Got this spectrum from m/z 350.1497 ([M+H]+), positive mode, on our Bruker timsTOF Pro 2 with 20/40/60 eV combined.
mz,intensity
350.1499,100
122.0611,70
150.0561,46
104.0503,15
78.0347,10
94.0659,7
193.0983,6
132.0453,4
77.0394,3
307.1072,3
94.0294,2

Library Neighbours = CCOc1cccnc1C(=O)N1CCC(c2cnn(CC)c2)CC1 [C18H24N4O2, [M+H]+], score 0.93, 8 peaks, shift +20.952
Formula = C15H19F4N3O2
Precursor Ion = C15H20F4N3O2+
Smiles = N1(C(=O)c2ncccc2OCC)CCN(CC(F)(F)C(F)F)CC1
